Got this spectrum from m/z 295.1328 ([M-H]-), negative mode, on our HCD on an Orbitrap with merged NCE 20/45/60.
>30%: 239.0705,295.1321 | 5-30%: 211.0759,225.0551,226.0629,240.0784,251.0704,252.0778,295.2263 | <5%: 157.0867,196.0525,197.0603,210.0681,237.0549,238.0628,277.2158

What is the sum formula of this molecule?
C19H20O3
Detected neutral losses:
C4H8 (butene) to 239.0705
Predicted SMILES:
CC(C)=CCc1c(O)cc2oc3cc(C)cc(O)c3c2c1C
